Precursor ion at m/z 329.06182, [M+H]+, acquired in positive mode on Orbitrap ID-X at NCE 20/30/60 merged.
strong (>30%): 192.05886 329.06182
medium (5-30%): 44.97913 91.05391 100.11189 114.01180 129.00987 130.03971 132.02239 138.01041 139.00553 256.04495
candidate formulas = C16H13ClN4S (-1.2 ppm), C12H11F2N4O3P (+2.6 ppm), C7H13ClF4N4O4 (-4.9 ppm), C13H13FN2O5S (+4.9 ppm); 51 CHNOPSFCl formulas within 5 ppm
formula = C16H13ClN4S
fragments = 192.05886 C9H10N3S+, 138.01041 C7H5ClN+, 114.01180 C3H4N3S+, 91.05391 C7H7+, 44.97913 CHS+
name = 3-benzyl-6-(2-chlorophenyl)-5,6-dihydro[1,2,4]triazolo[3,4-b][1,3,4]thiadiazole
smiles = c1cccc(Cc2nnc3n2NC(c2ccccc2Cl)S3)c1
